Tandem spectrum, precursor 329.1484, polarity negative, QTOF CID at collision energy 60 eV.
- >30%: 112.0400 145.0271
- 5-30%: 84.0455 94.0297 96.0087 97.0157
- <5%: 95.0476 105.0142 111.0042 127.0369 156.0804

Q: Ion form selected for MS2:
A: [M-H]-
Q: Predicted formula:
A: C16H21F3N2O2
Q: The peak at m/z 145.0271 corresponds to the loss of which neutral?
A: C9H16N2O2
Q: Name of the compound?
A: 2-methyl-N-{2-methyl-1-[3-(trifluoromethyl)phenyl]propyl}butanediamide
Q: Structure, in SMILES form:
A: CC(CC(N)=O)C(=O)NC(c1cccc(C(F)(F)F)c1)C(C)C
